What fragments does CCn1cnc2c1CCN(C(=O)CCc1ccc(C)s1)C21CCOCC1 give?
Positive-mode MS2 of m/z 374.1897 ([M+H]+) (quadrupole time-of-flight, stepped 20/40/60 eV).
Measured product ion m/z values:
111.027[12%][C6H7S+] 120.082[6%][C8H10N+] 132.075[6%] 147.093[11%][C9H11N2+] 160.101[6%][C10H12N2+] 161.108[6%][C10H13N2+] 163.124[5%][C10H15N2+] 175.124[32%][C11H15N2+] 187.124[13%][C12H15N2+] 344.179[63%][C19H26N3OS+] 356.180[23%][C20H26N3OS+] 374.191[100%][C20H28N3O2S+]
CCS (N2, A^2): 187.5
